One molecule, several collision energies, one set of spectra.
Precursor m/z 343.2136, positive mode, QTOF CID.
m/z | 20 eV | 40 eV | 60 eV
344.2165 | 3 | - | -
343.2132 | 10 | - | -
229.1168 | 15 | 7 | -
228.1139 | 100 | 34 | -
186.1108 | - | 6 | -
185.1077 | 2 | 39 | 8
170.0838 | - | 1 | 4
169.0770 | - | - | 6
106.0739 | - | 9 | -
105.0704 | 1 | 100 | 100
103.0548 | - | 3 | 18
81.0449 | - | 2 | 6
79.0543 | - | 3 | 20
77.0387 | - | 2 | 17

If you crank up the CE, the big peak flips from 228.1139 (C13H14N3O+) to 105.0704 (C8H9+).
Adduct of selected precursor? [M+H]+
What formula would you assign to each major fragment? 228.1139 C13H14N3O+, 185.1077 C12H13N2+, 105.0704 C8H9+, 103.0548 C8H7+, 79.0543 C6H7+, 77.0387 C6H5+
Formula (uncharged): C19H26N4O2
Elucidated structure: CCC1COCCN1C(=O)NCc1nccn1CCc1ccccc1
